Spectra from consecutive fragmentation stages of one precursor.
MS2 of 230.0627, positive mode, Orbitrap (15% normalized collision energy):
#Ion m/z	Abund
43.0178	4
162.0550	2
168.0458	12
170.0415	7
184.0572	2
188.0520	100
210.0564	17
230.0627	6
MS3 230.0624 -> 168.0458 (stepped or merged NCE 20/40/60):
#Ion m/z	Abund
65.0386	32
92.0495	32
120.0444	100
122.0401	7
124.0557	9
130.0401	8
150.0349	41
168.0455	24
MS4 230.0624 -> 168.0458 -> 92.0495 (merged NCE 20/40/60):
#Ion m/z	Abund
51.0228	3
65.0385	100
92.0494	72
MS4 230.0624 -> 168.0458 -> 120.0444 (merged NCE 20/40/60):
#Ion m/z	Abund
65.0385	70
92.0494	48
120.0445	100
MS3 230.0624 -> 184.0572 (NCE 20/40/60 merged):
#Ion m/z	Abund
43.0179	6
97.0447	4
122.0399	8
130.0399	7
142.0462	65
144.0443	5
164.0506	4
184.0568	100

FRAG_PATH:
C10H10F2NO3+ -(C2H3FO)-> C8H7FNO2+ -(C2HFO2)-> C6H6N+
C10H10F2NO3+ -(C2H3FO)-> C8H7FNO2+ -(CHFO)-> C7H6NO+
C10H10F2NO3+ -(CH2O2)-> C9H8F2NO+
Question: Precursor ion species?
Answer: [M+H]+
Question: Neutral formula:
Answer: C10H9F2NO3
Question: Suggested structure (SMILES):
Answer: CC(=O)Nc1ccccc1C(F)(F)C(=O)O
